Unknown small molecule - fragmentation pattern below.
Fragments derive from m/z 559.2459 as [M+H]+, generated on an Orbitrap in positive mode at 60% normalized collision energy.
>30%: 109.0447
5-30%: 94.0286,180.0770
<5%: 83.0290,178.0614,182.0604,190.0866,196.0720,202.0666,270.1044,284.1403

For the [M+H]+ case the neutral comes to 559.2459 - 1.0073 = 558.2386 Da.
Tolerance 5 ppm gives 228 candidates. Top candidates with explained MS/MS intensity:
C27H35ClF4N4O2 +0.3 ppm, 100%
C22H35FN8O6S +0.3 ppm, 100%
C28H33F3N6OS -0.4 ppm, 100%
C26H35F4N4O3P +0.6 ppm, 100%
C30H31FN6O4 -0.8 ppm, 100%
Equal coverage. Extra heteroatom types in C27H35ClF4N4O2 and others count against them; C30H31FN6O4 stands (-0.8 ppm, RDBE 18).
What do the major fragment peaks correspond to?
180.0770 C8H10N3O2+, loss of C22H22FN3O2
109.0447 C7H6F+, loss of C23H26N6O4; fluorobenzyl
94.0286 C5H4NO+, loss of C25H28FN5O3
Substructures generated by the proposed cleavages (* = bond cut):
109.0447 *Cc1ccc(F)cc1
94.0286 *C(=O)c1ccc[nH]1
Conclusion: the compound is COc1c(C)cc(NC(=O)c2nn(Cc3ccc(F)cc3)c3c2CN(C(=O)c2ccc[nH]2)CC3(C)C(N)=O)cc1C, formula C30H31FN6O4.
